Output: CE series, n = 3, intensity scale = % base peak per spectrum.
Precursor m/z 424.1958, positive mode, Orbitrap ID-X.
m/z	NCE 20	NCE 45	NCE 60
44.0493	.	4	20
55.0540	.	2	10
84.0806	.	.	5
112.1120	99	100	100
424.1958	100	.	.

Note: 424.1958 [C20H25F3N5O2+] is the top peak at low CE, replaced by 112.1120 [C7H14N+] once the energy is high.
Which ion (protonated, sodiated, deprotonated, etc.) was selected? [M+H]+. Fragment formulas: 112.1120 C7H14N+; 55.0540 C4H7+; 44.0493 C2H6N+. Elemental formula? C20H24F3N5O2. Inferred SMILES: CC1CCCCN1CC(=O)Nc1ccc(F)c(NC(=O)c2cnn(C)c2C(F)F)c1.
